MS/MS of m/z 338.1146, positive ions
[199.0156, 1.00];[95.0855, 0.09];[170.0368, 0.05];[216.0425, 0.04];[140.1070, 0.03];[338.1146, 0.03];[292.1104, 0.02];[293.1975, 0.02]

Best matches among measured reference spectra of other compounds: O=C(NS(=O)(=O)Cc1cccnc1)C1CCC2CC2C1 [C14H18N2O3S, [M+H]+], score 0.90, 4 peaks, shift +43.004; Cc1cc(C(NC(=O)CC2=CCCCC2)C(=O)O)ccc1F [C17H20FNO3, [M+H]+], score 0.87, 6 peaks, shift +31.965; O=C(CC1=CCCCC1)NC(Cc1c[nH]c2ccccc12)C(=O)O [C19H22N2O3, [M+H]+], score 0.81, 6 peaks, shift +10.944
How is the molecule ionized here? [M+H]+
What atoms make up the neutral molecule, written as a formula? C17H20ClNO4
Suggested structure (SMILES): O=C(O)C(NC(=O)CC1=CCCCC1)c1ccc(OC)c(Cl)c1
MS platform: Orbitrap ID-X
Which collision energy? 15% (normalized)
